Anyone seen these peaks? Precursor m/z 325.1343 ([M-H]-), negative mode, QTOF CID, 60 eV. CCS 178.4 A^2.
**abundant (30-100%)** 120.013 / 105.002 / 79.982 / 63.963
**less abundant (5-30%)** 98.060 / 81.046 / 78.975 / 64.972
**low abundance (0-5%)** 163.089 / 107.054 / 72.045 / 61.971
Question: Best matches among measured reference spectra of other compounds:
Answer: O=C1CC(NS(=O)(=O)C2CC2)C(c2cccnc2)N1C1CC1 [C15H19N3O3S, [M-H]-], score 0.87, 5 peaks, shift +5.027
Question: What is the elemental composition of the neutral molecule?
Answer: C14H22N4O3S
Question: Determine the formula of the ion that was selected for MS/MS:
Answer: C14H21N4O3S-
Question: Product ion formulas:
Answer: 120.013 C3H6NO2S-; 79.982 H2NO2S-; 63.963 O2S-
Question: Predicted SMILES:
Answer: CN1C(=O)CCC(CNS(=O)(=O)C2CC2)C1c1cnn(C)c1
